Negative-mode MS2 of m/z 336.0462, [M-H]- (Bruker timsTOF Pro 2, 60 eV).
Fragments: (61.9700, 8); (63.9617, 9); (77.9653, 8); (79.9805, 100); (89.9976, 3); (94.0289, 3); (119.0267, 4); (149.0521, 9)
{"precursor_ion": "C14H11FN3O4S-", "formula": "C14H12FN3O4S", "rdbe": "10", "smiles": "Cc1cc(-c2noc(-c3cc(S(N)(=O)=O)c(C)o3)n2)ccc1F", "name": "5-[3-(4-fluoro-3-methylphenyl)-1,2,4-oxadiazol-5-yl]-2-methylfuran-3-sulfonamide"}
